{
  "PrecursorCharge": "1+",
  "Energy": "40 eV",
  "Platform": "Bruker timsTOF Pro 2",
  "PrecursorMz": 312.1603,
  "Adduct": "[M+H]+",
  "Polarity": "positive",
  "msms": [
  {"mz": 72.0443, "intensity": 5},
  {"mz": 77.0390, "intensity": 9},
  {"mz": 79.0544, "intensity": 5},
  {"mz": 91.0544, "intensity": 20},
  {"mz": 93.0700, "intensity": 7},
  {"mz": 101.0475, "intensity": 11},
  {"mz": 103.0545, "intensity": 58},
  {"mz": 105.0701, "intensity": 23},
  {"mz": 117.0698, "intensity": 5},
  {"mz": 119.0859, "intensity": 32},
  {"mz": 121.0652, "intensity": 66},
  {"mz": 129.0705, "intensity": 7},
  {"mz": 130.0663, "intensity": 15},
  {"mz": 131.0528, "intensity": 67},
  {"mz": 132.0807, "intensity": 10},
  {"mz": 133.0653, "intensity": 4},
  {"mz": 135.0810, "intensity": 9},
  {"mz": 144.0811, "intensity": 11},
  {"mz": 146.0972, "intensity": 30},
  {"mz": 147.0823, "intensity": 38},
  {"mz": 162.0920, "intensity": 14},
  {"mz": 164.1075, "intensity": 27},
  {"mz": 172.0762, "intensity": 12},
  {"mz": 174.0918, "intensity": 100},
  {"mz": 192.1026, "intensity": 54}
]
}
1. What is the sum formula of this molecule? C19H21NO3
2. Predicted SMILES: Cc1ccc2c(c1)CN(C(=O)C(O)Cc1ccccc1)CCO2
